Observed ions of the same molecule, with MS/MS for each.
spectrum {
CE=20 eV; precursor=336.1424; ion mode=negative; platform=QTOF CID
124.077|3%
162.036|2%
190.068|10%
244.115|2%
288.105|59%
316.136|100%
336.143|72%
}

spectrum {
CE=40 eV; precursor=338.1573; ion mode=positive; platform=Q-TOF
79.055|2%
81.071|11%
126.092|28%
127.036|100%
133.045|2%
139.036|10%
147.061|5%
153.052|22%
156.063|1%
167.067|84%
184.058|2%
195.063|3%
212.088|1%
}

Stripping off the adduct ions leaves 337.1497 from 336.1424 as [M-H]-, 337.1500 from 338.1573 as [M+H]+.
Empirical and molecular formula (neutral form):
C18H21F2NO3
Major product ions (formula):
from the [M+H]+ precursor, 167.067 C10H9F2+, 153.052 C9H7F2+, 127.036 C7H5F2+, 126.092 C7H12NO+, 81.071 C6H9+
Structural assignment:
O=C(O)C1CCC(NC(=O)C2(c3c(F)cccc3F)CCC2)CC1
Known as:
4-[1-(2,6-difluorophenyl)cyclobutaneamido]cyclohexane-1-carboxylic acid
